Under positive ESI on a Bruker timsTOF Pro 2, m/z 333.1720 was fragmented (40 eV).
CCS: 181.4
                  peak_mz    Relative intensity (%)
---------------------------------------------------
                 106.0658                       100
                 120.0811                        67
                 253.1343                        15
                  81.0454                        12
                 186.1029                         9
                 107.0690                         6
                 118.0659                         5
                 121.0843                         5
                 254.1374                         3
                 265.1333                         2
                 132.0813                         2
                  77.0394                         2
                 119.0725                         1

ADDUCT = [M+H]+
NEUTRAL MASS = 332.1637
PRECURSOR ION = C20H21N4O+
FORMULA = C20H20N4O
RDBE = 13
GROUPS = amide; aniline nitrogen; benzene ring; imidazole
SMILES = O=C(Cc1ccc(NCc2ncc[nH]2)cc1)N1CCc2ccccc21
